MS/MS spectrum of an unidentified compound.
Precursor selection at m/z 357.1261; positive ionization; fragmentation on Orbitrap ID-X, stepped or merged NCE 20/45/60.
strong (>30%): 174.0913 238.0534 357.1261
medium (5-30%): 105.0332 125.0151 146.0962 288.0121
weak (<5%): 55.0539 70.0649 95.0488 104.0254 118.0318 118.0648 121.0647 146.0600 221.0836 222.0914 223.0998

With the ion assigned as [M+H]+, the free molecule has mass 357.1261 - 1.0073 = 356.1188.
Taking C19H20N2O3S from the 52 candidates at 5 ppm (-1.8 ppm error, RDBE 11).
Consistent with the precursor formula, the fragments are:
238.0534 C11H12NO3S+, loss of C8H9N
146.0600 C9H8NO+, loss of C10H13NO2S
118.0318 C4H8NOS+, loss of C15H13NO2
105.0332 C7H5O+, loss of C12H16N2O2S; benzoyl
Observed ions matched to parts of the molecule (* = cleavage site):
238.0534 *C(=O)c1ccc(S(=O)(=O)N2CCCC2)cc1
146.0600 *C(=O)N1CCc2ccccc21
105.0332 *C(=O)c1ccc(*)cc1
Result: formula C19H20N2O3S, SMILES O=C(c1ccc(S(=O)(=O)N2CCCC2)cc1)N1CCc2ccccc21
